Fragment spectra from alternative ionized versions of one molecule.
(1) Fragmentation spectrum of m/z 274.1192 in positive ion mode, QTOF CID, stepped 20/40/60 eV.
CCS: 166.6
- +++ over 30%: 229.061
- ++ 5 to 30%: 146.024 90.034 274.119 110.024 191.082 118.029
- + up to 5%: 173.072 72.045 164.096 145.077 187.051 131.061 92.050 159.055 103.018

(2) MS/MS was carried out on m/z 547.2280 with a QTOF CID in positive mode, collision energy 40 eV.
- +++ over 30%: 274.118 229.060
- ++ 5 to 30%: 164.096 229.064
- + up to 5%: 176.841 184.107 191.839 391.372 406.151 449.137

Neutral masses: 273.1119 from 274.1192 as [M+H]+, 273.1104 from 547.2280 as [2M+H]+.
Write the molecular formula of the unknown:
C14H15N3O3
Annotated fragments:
from the [2M+H]+ precursor, 274.118 C14H16N3O3+; 229.060 C12H9N2O3+; 164.096 C9H12N2O+
Enter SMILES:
c1(C(=O)N(C)C)cccc(NC(=O)c2cc(C)on2)c1
